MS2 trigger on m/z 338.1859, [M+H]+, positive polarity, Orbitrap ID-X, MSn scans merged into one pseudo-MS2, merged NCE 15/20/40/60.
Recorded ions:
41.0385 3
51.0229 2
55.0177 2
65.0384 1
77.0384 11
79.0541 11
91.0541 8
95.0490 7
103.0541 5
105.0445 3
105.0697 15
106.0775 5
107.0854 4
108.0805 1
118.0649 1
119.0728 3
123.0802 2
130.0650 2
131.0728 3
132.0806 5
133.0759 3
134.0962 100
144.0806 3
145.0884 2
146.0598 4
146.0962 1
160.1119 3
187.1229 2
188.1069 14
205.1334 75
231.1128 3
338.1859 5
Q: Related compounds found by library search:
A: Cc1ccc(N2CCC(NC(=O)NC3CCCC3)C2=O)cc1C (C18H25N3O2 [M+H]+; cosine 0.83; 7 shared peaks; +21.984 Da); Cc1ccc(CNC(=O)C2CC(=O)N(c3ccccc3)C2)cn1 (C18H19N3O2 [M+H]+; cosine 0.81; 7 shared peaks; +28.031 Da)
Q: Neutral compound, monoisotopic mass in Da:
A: 337.1790
Q: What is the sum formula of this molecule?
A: C20H23N3O2
Q: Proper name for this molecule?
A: 3-[1-(3,4-DIMETHYLPHENYL)-2-OXOPYRROLIDIN-3-YL]-1-(2-METHYLPHENYL)UREA
Q: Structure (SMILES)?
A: C1(NC(=O)Nc2ccccc2C)CCN(c2ccc(C)c(C)c2)C1=O
